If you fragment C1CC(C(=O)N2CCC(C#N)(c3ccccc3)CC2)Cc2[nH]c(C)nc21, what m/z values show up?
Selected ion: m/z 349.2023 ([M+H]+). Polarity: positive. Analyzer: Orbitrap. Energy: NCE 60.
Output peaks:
strong (>30%): 94.0648 135.0914
medium (5-30%): 67.0538 109.0757 163.0865
weak (<5%): 133.0757 143.0853 187.1230
